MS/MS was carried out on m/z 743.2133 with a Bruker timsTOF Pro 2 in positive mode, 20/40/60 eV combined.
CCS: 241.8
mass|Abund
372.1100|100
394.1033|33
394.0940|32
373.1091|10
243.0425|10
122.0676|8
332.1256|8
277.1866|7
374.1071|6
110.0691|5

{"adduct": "[2M+H]+", "formula": "C15H16F3N5OS", "fragments": "372.1100 C15H17F3N5OS+"}
